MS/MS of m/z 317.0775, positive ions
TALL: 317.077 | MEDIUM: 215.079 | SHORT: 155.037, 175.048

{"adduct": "[M+H]+", "formula": "C13H12ClF3N4", "precursor_ion": "C13H13ClF3N4+", "groups": "pyridine, pyrazole, trifluoromethyl, aryl chloride", "smiles": "FC(F)(F)c1ccc(N2CC(Cn3cc(Cl)cn3)C2)nc1", "instrument": "Orbitrap ID-X", "collision_energy": "NCE 20"}
